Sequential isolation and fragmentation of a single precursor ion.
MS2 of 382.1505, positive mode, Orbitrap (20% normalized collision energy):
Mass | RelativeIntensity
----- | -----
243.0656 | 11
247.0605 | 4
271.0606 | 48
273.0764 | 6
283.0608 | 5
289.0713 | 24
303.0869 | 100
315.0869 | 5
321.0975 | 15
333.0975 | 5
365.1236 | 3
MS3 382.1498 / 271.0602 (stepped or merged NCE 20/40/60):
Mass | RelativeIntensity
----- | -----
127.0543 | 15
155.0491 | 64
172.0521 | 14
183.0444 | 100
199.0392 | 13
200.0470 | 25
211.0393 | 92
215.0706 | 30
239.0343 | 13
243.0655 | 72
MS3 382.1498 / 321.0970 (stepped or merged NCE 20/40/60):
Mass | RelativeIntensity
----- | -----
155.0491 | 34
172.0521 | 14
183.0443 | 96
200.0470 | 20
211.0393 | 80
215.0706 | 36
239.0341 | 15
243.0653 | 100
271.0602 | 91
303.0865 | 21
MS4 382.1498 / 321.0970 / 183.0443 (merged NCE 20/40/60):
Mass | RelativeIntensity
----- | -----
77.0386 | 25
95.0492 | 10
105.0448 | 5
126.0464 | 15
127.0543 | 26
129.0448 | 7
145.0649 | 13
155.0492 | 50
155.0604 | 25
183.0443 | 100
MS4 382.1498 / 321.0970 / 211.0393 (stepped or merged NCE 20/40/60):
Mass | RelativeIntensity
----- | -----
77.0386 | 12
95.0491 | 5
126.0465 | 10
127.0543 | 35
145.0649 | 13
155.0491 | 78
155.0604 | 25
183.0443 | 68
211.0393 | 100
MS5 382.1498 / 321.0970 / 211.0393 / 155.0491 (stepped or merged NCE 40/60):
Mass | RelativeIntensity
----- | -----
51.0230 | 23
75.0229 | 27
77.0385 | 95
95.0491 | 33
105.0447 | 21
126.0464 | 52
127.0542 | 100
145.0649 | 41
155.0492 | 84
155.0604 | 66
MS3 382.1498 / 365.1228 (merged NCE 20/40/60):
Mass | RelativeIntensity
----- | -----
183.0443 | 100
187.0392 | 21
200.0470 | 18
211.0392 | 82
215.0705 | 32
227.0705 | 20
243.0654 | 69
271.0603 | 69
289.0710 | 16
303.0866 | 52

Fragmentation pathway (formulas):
C18H24NO8+, minus C3H13NO3 gives C15H11O5+
C18H24NO8+, minus C2H7NO gives C16H17O7+, minus C4H10O5 gives C12H7O2+
C18H24NO8+, minus C2H7NO gives C16H17O7+, minus C3H10O4 gives C13H7O3+, minus C2O2 gives C11H7O+
C18H24NO8+, minus H3N gives C18H21O8+
1. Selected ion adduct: [M+NH4]+
2. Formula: C18H20O8
3. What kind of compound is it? Benzenoids > Indanes > Indanones
4. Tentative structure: COC(=O)CC1CC2(C(=O)c3c(O)cccc3C2(O)C(=O)OC)C(C)O1
